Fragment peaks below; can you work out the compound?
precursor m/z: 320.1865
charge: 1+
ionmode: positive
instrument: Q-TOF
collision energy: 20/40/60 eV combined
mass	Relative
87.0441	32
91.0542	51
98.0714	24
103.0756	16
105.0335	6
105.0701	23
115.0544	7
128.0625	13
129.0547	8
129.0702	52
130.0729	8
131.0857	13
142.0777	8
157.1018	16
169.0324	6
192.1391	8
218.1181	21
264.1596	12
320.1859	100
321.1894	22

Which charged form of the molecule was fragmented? [M+H]+
Q: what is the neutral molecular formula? C18H25NO4
Assigned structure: O=C(CC1OCCCO1)NCC1(c2ccccc2)CCOCC1
